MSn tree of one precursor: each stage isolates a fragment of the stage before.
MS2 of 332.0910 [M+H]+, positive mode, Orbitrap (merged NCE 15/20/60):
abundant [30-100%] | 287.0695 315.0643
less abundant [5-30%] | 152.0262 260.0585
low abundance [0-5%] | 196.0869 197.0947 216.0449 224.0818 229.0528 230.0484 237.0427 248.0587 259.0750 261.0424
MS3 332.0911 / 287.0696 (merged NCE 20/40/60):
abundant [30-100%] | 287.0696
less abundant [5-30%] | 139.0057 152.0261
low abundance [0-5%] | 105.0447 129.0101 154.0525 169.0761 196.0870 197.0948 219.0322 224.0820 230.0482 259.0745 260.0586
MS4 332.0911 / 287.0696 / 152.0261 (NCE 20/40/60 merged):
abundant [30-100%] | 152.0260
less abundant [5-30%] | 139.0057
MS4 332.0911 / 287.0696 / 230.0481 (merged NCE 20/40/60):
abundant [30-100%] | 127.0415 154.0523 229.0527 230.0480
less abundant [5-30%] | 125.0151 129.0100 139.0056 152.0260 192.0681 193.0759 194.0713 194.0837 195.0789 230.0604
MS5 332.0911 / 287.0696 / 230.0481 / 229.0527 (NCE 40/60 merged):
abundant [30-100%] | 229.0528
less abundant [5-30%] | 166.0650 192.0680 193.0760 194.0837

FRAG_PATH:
C15H15ClN5O2+, minus CH3NO gives C14H12ClN4O+
So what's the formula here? C15H14ClN5O2. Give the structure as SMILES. Cc1nn(CC(N)=O)c(=O)c2nn(-c3ccccc3Cl)c(C)c12.
